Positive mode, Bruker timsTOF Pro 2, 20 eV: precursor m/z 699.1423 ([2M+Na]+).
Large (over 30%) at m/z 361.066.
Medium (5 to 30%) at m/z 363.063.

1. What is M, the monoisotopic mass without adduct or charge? 338.0759
2. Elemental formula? C15H18N2O3S2
